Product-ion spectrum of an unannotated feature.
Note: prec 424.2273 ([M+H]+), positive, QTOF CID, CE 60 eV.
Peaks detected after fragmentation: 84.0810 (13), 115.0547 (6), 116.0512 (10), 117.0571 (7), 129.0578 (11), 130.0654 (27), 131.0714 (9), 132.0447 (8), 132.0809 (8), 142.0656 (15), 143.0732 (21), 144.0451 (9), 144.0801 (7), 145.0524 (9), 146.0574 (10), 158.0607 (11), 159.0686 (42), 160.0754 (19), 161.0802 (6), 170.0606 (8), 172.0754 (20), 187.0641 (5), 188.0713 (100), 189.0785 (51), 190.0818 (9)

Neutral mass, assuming [M+H]+: 424.2273 - 1.0073 = 423.2200 Da.
Elemental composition C21H33N3O4S (+2.0 ppm, RDBE 7), picked from 85 formulas within 10 ppm.
Going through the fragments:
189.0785 C11H11NO2+, loss of C10H23N2O2S
188.0713 C11H10NO2+, loss of C10H24N2O2S
172.0754 C11H10NO+, loss of C10H24N2O3S
159.0686 C10H9NO+, loss of C11H25N2O3S
143.0732 C10H9N+, loss of C11H25N2O4S
142.0656 C10H8N+, loss of C11H26N2O4S
130.0654 C9H8N+, loss of C12H26N2O4S
Assign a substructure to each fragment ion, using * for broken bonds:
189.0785 *C(=O)c1cc(*)ccc1N1CCOCC1
188.0713 *C(=O)c1cc(*)ccc1N1CCOCC1
159.0686 *c1ccc(N2CCOCC2)c(*)c1
This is N-(2-methylbutan-2-yl)-2-(morpholin-4-yl)-5-(piperidine-1-sulfonyl)benzamide (C21H33N3O4S): CCC(C)(C)NC(=O)c1cc(S(=O)(=O)N2CCCCC2)ccc1N1CCOCC1
